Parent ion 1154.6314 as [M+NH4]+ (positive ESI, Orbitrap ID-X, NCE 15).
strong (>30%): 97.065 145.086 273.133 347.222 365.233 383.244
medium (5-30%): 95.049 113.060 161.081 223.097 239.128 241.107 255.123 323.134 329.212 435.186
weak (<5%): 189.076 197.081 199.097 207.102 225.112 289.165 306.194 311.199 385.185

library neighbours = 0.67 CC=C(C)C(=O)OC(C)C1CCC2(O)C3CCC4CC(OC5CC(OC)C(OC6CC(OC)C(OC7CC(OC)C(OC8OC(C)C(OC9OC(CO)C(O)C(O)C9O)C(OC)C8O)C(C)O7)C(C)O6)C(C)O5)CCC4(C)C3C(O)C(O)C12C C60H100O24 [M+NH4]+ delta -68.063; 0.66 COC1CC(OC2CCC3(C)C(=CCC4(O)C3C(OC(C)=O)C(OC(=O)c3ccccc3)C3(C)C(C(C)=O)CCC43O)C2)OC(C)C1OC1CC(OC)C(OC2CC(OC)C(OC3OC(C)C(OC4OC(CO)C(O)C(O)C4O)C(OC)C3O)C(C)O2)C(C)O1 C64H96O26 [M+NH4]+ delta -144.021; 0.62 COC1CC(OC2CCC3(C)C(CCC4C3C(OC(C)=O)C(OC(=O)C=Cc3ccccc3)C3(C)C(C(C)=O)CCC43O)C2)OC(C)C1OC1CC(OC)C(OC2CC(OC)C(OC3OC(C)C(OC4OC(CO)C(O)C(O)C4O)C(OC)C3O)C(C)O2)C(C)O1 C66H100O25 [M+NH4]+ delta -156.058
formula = C55H92O24
precursor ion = C55H96NO24+
fragments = 435.186 C19H31O11+, 383.244 C21H35O6+, 365.233 C21H33O5+, 347.222 C21H31O4+, 329.212 C21H29O3+
class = Lipids and lipid-like molecules > Steroids and steroid derivatives > Steroidal glycosides
np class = Terpenoids; Steroids; Pregnane steroids
groups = alcohol, methoxy, glycoside, steroid-type tetracycle
smiles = COC1CC(OC2CCC3(C)C(=CCC4(O)C3C(O)C(O)C3(C)C(C(C)O)CCC43O)C2)OC(C)C1OC1CC(OC)C(OC2CC(OC)C(OC3OC(C)C(OC4OC(CO)C(O)C(O)C4O)C(OC)C3O)C(C)O2)C(C)O1
